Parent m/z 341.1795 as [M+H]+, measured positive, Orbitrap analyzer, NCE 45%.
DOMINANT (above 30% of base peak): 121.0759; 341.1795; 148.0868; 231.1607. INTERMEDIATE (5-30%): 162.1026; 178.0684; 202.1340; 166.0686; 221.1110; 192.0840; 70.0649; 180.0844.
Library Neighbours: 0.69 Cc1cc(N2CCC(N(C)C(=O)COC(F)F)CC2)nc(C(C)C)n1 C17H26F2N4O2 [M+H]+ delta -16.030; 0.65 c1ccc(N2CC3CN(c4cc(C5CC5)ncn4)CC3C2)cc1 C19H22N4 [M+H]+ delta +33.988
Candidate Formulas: C19H24N4S (+0.2 ppm), C20H30Cl2 (-0.7 ppm), C11H20N10O3 (+0.7 ppm), C14H27F2N2O3P (-1.5 ppm); 21 CHNOPSFCl formulas within 5 ppm
Formula: C19H24N4S
Smiles: c1nc(C2CC2)cc(N2CCC(N3CCc4sccc4C3)CC2)n1
